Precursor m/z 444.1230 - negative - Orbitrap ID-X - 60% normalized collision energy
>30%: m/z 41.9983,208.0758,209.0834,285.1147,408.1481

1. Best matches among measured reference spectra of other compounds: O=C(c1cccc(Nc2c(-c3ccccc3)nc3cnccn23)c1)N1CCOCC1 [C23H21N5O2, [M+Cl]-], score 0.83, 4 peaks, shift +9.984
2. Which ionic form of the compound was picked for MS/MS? [M+Cl]-
3. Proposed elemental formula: C24H19N5O2
4. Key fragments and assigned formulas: 408.1481 C24H18N5O2-, 285.1147 C18H13N4-, 209.0834 C12H9N4-, 41.9983 CNO-
5. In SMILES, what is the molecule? O=C(NCc1ccco1)c1cccc(Nc2c(-c3ccccc3)nc3cnccn23)c1
6. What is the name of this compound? N-[(FURAN-2-YL)METHYL]-3-({2-PHENYLIMIDAZO[1,2-A]PYRAZIN-3-YL}AMINO)BENZAMIDE
